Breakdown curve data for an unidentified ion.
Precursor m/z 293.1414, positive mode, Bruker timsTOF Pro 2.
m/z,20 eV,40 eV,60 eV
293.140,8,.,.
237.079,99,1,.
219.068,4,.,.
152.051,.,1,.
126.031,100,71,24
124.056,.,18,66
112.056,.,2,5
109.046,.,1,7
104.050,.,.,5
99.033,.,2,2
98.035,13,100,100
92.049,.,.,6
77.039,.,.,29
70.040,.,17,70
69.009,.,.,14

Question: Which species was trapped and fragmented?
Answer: [M+H]+
Question: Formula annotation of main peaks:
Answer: 237.079 C10H10FN4O2+; 126.031 C4H4N3O2+; 124.056 C7H7FN+; 77.039 C6H5+; 70.040 C2H4N3+; 69.009 C2HN2O+
Question: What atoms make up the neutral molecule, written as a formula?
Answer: C14H17FN4O2
Question: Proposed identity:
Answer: 2-(1-tert-butyl-5-oxo-4,5-dihydro-1H-1,2,4-triazol-4-yl)-N-(2-fluorophenyl)acetamide
Question: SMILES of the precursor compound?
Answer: CC(C)(C)n1ncn(CC(=O)Nc2ccccc2F)c1=O
